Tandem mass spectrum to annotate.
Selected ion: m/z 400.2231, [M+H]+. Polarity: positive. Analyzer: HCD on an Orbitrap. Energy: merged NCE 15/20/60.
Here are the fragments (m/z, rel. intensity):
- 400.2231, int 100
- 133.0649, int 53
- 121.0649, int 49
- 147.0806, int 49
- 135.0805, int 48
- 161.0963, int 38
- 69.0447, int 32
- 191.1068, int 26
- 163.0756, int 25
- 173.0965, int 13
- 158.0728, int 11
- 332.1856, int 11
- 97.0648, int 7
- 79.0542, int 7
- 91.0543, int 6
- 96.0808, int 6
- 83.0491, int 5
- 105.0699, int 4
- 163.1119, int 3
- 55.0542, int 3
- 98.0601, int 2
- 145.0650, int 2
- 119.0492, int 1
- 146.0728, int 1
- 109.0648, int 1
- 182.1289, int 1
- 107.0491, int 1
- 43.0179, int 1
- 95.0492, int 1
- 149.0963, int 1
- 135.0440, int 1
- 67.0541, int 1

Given [M+H]+, one obtains M = 400.2231 - 1.0073 = 399.2158 Da.
Considering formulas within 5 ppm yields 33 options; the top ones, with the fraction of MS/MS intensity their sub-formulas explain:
C22H29N3O4 0.0 ppm, 100%
C15H29N9O2S -1.7 ppm, 100%
C17H30ClN7O2 +2.2 ppm, 100%
C16H30N7O3P +2.6 ppm, 100%
Fragment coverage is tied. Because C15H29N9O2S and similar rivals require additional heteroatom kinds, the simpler C22H29N3O4 is chosen (0.0 ppm; RDBE 10).
Here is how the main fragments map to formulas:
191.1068 C12H15O2+, loss of C10H15N3O2
161.0963 C11H13O+, loss of C11H17N3O3
147.0806 C10H11O+, loss of C12H19N3O3
135.0805 C9H11O+, loss of C13H19N3O3
133.0649 C9H9O+, loss of C13H21N3O3
121.0649 C8H9O+, loss of C14H21N3O3
69.0447 C3H5N2+, loss of C19H25NO4
ID: COc1ccc(C2(C(=O)NC3CC(Cn4ccnc4)CC3O)CCOCC2)cc1  FORMULA: C22H29N3O4
